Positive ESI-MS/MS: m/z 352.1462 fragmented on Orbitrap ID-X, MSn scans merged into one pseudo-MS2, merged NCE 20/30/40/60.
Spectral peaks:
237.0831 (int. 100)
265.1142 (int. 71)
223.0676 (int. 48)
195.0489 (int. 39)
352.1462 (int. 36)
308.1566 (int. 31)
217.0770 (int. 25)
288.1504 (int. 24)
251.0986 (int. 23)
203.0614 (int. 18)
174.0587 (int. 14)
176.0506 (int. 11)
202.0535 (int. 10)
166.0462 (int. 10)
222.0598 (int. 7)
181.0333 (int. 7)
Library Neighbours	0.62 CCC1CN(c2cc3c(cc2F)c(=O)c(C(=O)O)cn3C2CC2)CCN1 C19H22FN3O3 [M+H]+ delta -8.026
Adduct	[M+H]+
Formula	C17H19F2N3O3
Precursor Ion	C17H20F2N3O3+
Fragments	308.1566 C16H20F2N3O+, 265.1142 C14H15F2N2O+, 237.0831 C12H11F2N2O+, 223.0676 C11H9F2N2O+, 195.0489 C10H7F2NO+
Class	Quinoline carboxylic acids
Smiles	CCn1cc(C(=O)O)c(=O)c2cc(F)c(N3CCNC(C)C3)c(F)c21
Name	lomefloxacin
